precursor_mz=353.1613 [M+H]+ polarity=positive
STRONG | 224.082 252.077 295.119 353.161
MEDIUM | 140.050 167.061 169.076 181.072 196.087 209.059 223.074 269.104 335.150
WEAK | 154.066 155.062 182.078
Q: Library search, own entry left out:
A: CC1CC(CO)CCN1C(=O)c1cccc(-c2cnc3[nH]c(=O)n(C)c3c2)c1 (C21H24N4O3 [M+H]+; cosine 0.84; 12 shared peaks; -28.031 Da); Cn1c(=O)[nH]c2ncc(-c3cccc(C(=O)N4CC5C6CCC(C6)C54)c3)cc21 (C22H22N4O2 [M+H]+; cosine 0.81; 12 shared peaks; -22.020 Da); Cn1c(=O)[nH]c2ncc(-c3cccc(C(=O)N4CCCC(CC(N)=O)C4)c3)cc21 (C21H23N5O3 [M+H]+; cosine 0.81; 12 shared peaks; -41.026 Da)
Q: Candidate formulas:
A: C19H20N4O3 (+1.4 ppm), C19H23ClF2N2 (+6.4 ppm), C14H26F2N4S2 (-7.6 ppm); 59 CHNOPSFCl formulas within 10 ppm
Q: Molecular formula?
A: C19H20N4O3
Q: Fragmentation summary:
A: 295.119 C16H15N4O2+, 252.077 C14H10N3O2+, 224.082 C13H10N3O+
Q: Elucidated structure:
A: Cn1c(=O)[nH]c2ncc(-c3cccc(C(=O)NC4CC(C)(O)C4)c3)cc21
Q: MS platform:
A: Bruker timsTOF Pro 2
Q: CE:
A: stepped 20/40/60 eV
Q: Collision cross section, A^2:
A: 202.4
